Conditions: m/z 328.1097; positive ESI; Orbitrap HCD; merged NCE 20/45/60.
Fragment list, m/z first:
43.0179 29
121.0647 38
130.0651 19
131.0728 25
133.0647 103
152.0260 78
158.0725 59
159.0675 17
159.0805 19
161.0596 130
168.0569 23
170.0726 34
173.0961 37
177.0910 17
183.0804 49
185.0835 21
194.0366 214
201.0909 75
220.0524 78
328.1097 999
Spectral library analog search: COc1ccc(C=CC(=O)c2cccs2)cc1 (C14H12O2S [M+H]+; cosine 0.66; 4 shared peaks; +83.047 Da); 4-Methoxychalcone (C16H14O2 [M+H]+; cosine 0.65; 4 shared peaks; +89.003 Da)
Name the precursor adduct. [M+H]+
Neutral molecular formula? C19H18ClNO2
Best-matching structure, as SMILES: COc1ccc(C2CC(=O)C=C(Nc3ccc(Cl)cc3)C2)cc1
